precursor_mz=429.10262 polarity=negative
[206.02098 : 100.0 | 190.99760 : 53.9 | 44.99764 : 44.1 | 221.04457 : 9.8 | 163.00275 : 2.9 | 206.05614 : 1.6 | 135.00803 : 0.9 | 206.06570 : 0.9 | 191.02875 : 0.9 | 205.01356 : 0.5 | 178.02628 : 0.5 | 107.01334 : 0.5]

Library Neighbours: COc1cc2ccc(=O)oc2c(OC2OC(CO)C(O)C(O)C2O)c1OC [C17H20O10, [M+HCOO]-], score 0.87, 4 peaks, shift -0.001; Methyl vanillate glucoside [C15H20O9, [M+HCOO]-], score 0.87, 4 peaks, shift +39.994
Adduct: [M+HCOO]-
Neutral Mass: 384.1056
Formula: C17H20O10
Rdbe: 8
Groups: alcohol; methoxy; glycoside; benzene ring
Name: Calycanthoside
Smiles: o1c(=O)ccc2cc(OC)c(OC3OC(CO)C(O)C(O)C3O)c(OC)c12
Reported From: Eleutherococcus senticosus, Salsola laricifolia, Artemisia minor
Instrument: Orbitrap ID-X
Collision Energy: NCE 60
